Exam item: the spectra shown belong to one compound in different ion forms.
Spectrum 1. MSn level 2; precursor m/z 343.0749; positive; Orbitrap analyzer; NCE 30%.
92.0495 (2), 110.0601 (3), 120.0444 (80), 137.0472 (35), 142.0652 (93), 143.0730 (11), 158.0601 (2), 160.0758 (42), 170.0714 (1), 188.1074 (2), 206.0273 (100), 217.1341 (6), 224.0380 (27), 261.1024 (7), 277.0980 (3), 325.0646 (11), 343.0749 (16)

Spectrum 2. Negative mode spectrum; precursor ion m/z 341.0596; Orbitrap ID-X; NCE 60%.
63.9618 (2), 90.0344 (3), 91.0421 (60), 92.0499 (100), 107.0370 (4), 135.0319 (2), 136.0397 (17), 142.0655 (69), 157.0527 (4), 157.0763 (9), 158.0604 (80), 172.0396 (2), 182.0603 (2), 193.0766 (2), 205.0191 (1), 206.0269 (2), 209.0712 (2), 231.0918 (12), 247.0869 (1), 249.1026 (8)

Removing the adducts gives 342.0676 from 343.0749 as [M+H]+; 342.0669 from 341.0596 as [M-H]-.
Formula	C17H14N2O4S
Fragments	from the [M-H]- precursor, 142.0655 C10H8N-, 136.0397 C7H6NO2-, 107.0370 C6H5NO-, 92.0499 C6H6N-, 91.0421 C6H5N-
Smiles	N(c1cccc(C(=O)O)c1)S(=O)(=O)c1cc(C)cc2cccnc12
